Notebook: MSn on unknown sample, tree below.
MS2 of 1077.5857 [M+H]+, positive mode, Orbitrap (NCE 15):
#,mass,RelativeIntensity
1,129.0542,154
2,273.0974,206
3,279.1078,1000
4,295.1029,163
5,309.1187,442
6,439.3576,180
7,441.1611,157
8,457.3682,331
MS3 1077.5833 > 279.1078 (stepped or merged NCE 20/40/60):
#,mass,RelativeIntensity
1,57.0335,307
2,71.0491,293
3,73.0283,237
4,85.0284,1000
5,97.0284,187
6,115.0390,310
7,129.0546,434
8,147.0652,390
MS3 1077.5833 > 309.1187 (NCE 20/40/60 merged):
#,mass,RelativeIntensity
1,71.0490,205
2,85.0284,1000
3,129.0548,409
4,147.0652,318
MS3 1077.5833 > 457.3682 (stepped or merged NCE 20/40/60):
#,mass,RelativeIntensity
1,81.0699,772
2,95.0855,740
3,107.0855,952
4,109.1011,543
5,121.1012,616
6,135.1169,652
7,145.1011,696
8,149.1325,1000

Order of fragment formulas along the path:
C53H89O22+ -(C42H70O14)-> C11H19O8+
C53H89O22+ -(C41H68O13)-> C12H21O9+
C53H89O22+ -(C23H40O19)-> C30H49O3+
1. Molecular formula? C53H88O22
2. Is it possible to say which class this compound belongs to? Triterpenoids
3. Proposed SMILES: CC1OC(OC2C(OC3COC(OC4CCC5(C)C(CCC6(C)C5CCC57OCC8(CCC(C)(CO)CC85)C(O)CC67C)C4(C)C)C(OC4OC(CO)C(O)C(O)C4O)C3O)OC(CO)C(O)C2O)C(O)C(O)C1O
4. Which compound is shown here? ardisicrenoside A
5. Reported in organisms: Ardisia japonica, Ardisia crenata, Ardisia mamillata
